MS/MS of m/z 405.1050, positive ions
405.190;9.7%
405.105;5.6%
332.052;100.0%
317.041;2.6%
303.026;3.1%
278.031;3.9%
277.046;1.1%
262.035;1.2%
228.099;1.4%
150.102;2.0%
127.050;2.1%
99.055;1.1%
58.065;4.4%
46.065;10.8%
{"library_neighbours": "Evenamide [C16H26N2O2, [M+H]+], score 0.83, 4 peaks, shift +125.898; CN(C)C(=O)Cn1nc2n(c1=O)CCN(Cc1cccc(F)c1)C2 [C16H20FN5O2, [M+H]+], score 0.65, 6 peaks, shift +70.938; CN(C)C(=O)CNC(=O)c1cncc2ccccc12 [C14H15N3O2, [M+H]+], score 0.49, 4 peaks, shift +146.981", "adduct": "[M+H]+", "formula": "C15H16ClF3N6O2", "fragments": "332.052 C12H10ClF3N5O+, 303.026 C11H7ClF3N4O+, 58.065 C3H8N+, 46.065 C2H8N+", "smiles": "CN(C)C(=O)Cn1nc2n(c1=O)CCN(c1ncc(C(F)(F)F)cc1Cl)C2", "instrument": "Orbitrap ID-X", "collision_energy": "30% (normalized)"}
